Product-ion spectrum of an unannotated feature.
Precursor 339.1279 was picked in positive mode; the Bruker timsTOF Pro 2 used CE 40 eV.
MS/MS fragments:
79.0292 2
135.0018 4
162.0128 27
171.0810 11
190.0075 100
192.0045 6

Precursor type [M+H]+; M(neutral) = 339.1279 - 1.0073 = 338.1206 Da.
Taking C18H18N4OS from the 72 candidates at 10 ppm (+1.5 ppm error, RDBE 12).
Can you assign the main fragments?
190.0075 C8H4N3OS+, loss of C10H15N
162.0128 C7H4N3S+, loss of C11H15NO
135.0018 C6H3N2S+, loss of C12H16N2O
Our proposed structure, CCN(C(=O)c1csc(-c2cnccn2)n1)c1cc(C)cc(C)c1, matches the formula C18H18N4OS.
